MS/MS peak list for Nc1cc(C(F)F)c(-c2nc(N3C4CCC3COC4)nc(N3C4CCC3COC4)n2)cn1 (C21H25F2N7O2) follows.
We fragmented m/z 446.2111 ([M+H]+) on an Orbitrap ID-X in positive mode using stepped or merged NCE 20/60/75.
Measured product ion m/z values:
strong (>30%): 446.211
medium (5-30%): 192.068 79.054 67.054 268.119 139.086 164.082 288.126
